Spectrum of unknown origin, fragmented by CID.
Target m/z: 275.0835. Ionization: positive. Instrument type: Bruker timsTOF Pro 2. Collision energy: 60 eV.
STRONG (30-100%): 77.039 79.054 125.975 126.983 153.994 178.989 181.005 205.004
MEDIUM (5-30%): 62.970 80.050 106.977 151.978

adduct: [M+H-H2O]+
neutral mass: 292.0857
precursor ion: C12H14F3N2S+
fragments: 205.004 C7H4F3N2S+; 181.005 C5H4F3N2S+; 153.994 C4H3F3NS+; 79.054 C6H7+; 77.039 C6H5+
formula: C12H15F3N2OS
smiles: OC1(C2CC2)CCCN(c2ncc(C(F)(F)F)s2)C1
name: 3-cyclopropyl-1-[5-(trifluoromethyl)-1,3-thiazol-2-yl]piperidin-3-ol
